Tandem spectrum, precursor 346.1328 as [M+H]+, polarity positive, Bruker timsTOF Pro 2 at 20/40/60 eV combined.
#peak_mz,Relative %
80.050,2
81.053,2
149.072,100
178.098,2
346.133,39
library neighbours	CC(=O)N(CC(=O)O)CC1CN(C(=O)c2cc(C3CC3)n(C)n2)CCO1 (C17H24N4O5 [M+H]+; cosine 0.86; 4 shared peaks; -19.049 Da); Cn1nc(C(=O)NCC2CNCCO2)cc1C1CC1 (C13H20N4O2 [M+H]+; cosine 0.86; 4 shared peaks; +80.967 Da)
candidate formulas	C18H20ClN3O2 (+3.2 ppm), C13H25F2NO3S2 (+3.3 ppm), C15H24ClN3O2S (-6.5 ppm); 65 CHNOPSFCl formulas within 10 ppm
formula	C18H20ClN3O2
fragments	149.072 C8H9N2O+
smiles	Cn1nc(C(=O)N2CCC(Oc3ccccc3Cl)C2)cc1C1CC1
